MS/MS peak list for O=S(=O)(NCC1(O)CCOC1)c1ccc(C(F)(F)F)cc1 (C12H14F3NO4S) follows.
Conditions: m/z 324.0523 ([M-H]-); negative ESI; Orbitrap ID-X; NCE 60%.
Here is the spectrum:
(160.0381,1.00); (224.0003,0.75) (C7H5F3NO2S-); (145.0272,0.39) (C7H4F3-); (161.0222,0.27); (208.9893,0.10) (C7H4F3O2S-); (59.0136,0.03) (C2H3O2-); (138.0363,0.02).
